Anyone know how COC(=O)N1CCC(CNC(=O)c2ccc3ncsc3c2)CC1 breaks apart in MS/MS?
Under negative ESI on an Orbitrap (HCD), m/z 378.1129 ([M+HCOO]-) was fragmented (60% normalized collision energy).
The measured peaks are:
mz,intensity
44.998,999
134.006,501
41.998,73
